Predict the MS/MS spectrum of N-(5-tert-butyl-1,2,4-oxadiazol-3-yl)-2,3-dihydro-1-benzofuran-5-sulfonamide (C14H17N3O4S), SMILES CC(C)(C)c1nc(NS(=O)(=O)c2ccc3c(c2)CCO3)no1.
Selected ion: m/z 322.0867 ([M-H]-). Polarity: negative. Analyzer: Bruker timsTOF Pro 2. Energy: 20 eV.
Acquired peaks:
mz:183.012 i:100 id:C8H7O3S-,
mz:322.086 i:100 id:C14H16N3O4S-,
mz:223.019 i:35
